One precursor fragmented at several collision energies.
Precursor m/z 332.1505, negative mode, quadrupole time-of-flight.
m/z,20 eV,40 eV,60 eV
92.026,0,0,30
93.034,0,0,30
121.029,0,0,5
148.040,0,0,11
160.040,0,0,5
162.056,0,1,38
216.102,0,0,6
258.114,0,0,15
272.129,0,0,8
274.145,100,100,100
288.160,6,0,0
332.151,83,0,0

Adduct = [M-H]-
Fragments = 274.145 C16H20NO3-; 258.114 C15H16NO3-; 162.056 C9H8NO2-; 148.040 C8H6NO2-; 93.034 C6H5O-; 92.026 C6H4O-
Formula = C18H23NO5
Smiles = CC1N(C(=O)c2cccc(OCC(=O)O)c2)CCC12CCOCC2
Name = 2-(3-{1-methyl-8-oxa-2-azaspiro[4.5]decane-2-carbonyl}phenoxy)acetic acid
